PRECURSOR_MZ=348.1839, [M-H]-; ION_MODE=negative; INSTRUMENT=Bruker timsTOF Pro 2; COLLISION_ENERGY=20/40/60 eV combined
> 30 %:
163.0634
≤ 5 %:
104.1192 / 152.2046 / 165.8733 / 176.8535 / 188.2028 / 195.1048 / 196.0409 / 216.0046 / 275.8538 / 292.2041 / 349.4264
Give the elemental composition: C20H23N5O
Fragment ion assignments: 163.0634 C7H7N4O-
Putative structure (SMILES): O=C(NCc1nc(C2CC2)n[nH]1)N1C2C=C(c3ccccc3)CC1CC2
